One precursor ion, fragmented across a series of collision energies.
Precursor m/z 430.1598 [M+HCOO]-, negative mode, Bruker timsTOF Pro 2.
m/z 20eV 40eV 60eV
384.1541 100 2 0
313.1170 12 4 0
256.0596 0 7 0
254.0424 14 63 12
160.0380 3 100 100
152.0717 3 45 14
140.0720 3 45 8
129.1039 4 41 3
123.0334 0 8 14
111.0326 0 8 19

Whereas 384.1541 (C18H21F3N3O3-) is the most intense fragment under gentle conditions, 160.0380 (C7H5F3N-) prevails under harsh ones.
Identify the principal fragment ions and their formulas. 384.1541 C18H21F3N3O3-; 313.1170 C15H16F3N2O2-; 160.0380 C7H5F3N-; 152.0717 C8H10NO2-; 140.0720 C7H10NO2-; 129.1039 C6H13N2O-; 111.0326 C5H5NO2-
Top-ranked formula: C18H22F3N3O3
SMILES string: CCNC(=O)CN(CC)C(=O)C1CC(=O)N(c2cccc(C(F)(F)F)c2)C1
